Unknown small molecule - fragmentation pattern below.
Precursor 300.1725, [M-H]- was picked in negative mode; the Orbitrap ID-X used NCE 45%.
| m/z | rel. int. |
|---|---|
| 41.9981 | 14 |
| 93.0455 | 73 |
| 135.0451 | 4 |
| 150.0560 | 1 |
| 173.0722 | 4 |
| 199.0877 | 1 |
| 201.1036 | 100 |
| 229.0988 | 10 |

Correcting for [M-H]-, the parent compound comes out at 300.1725 + 1.0073 = 301.1798 Da.
The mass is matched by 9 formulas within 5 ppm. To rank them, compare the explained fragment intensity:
C17H23N3O2 +2.5 ppm, 100%
C8H25FN7O2P +2.1 ppm, 62%
C9H25ClFN7O +1.5 ppm, 58%
Fragment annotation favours C17H23N3O2, with a +2.5 ppm error and RDBE of 8.
Going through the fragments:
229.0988 C13H13N2O2-, loss of pyrrolidine (C4H9N)
201.1036 C12H13N2O-, loss of C5H9NO
135.0451 C8H7O2-, loss of C9H15N3
93.0455 C5H5N2-, loss of C12H17NO2
41.9981 CNO-, loss of C16H22N2O; cyanate
Proposed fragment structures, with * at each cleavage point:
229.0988 *C(=O)C1CCCCC1C(=O)Nc1ccncc1
201.1036 *C1CCCCC1C(=O)Nc1ccncc1
135.0451 *C(=O)C1CCCCC1C(*)=O
93.0455 *Nc1ccncc1
The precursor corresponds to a C17H23N3O2 species with structure O=C(Nc1ccncc1)C1CCCCC1C(=O)N1CCCC1.
